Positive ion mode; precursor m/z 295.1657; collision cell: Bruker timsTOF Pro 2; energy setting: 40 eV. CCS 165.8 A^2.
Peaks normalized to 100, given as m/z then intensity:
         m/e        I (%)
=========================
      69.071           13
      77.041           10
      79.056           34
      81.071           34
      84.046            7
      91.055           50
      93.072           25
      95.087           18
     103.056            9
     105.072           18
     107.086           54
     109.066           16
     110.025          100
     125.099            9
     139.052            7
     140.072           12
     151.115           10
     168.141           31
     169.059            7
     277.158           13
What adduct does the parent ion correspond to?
[M+H]+
Molecular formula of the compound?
C15H22N2O4
SMILES:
Cc1conc1C(=O)N1CC2(CCOCC2)CCC1CO
